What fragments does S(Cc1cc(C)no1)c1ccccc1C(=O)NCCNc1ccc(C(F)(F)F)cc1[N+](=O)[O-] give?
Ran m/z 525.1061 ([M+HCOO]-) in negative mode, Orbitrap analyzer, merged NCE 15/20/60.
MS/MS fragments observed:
30-100%:
181.022, 201.028, 479.098
5-30%:
150.002 [C7H4NOS-], 185.033, 189.028, 212.044 [C9H5F3N3-], 382.046
